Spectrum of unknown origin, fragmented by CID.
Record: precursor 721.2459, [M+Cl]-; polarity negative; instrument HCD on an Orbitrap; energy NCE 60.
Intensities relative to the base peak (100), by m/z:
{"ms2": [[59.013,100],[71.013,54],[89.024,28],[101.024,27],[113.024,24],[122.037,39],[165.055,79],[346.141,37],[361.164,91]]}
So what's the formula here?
C32H46O16
Annotation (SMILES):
COc1cc(CC(COC2OC(CO)C(O)C(O)C2O)C(COC2OC(CO)C(O)C(O)C2O)Cc2ccc(O)c(OC)c2)ccc1O
Identity:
Secoisolariciresinol diglucoside
Known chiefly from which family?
Linaceae
